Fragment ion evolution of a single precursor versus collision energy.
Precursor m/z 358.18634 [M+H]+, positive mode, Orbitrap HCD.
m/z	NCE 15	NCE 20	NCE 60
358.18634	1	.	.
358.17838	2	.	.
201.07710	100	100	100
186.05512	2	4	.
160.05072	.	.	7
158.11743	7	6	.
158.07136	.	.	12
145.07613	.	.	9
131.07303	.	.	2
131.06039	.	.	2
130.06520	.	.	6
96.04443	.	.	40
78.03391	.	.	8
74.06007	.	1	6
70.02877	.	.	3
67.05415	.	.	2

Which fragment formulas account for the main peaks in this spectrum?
201.07710 C10H9N4O+; 158.07136 C9H8N3+; 96.04443 C5H6NO+
Provide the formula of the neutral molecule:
C18H23N5O3
Canonical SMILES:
Cc1cc(NC(=O)N2CCOC3(CCCOC3)C2)n(-c2ccccn2)n1
